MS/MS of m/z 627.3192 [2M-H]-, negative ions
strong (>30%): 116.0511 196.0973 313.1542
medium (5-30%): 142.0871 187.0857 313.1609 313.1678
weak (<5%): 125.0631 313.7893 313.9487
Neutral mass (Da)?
314.1630
Composition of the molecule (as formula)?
C18H22N2O3
2D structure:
O=C(CCn1ccc2ccccc21)NC1CCC(C(=O)O)CC1
Which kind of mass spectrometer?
Bruker timsTOF Pro 2
Which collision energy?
60 eV
CCS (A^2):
253.7
